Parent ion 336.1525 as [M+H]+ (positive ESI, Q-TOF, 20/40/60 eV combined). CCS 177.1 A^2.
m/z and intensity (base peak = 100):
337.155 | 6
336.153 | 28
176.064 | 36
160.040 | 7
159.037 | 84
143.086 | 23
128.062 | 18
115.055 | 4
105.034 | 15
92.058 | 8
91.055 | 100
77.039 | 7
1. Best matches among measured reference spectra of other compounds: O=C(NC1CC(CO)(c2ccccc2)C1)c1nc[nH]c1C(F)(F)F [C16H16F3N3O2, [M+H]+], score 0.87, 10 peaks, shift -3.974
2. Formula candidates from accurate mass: C18H23FNO2P (+0.5 ppm), C17H19F2N3O2 (+2.1 ppm), C12H19F6N3O (+5.9 ppm); 45 CHNOPSFCl formulas within 10 ppm
3. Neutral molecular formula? C17H19F2N3O2
4. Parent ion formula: C17H20F2N3O2+
5. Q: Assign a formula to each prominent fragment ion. 176.064 C6H8F2N3O+, 159.037 C6H5F2N2O+, 143.086 C11H11+, 128.062 C5H7FN3+, 91.055 C7H7+
6. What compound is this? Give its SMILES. Cn1nc(C(=O)NC2CC(CO)(c3ccccc3)C2)cc1C(F)F
